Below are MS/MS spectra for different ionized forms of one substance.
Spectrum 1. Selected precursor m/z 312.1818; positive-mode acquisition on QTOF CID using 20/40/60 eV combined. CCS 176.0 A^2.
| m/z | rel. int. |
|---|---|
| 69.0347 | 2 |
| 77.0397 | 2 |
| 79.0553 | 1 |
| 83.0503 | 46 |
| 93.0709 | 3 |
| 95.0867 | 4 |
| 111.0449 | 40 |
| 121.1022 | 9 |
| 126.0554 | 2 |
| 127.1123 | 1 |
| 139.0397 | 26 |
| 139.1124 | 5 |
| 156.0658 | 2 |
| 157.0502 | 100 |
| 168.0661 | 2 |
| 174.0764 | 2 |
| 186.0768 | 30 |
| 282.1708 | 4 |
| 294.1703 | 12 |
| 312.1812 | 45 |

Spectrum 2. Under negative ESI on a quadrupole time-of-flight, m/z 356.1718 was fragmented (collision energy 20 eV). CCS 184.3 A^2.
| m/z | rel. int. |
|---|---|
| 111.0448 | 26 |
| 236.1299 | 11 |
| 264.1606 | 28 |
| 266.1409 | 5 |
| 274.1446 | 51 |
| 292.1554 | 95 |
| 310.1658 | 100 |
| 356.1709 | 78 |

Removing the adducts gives 311.1745 from 312.1818 as [M+H]+; 311.1736 from 356.1718 as [M+HCOO]-.
Question: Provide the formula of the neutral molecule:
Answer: C16H25NO5
Question: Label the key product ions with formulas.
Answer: from the [M+HCOO]- precursor, 310.1658 C16H24NO5-, 292.1554 C16H22NO4-, 274.1446 C16H20NO3-, 264.1606 C15H22NO3-, 111.0448 C6H7O2-
Question: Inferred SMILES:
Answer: CC1(CNC(=O)C2=CC(O)C(O)C(O)C2)CCOC1C1CC1
